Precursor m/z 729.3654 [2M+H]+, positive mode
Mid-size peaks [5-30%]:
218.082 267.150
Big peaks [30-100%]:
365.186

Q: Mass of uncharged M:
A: 364.1787
Q: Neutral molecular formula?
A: C22H24N2O3
Q: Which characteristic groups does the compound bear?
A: amide, benzene ring
Q: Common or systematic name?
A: N-[3-(5-methyl-1,2,3,4-tetrahydroisoquinoline-2-carbonyl)phenyl]oxolane-2-carboxamide
Q: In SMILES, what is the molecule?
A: Cc1cccc2c1CCN(C(=O)c1cccc(NC(=O)C3CCCO3)c1)C2
Q: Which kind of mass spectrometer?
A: Bruker timsTOF Pro 2
Q: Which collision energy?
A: stepped 20/40/60 eV
Q: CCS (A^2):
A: 263.1
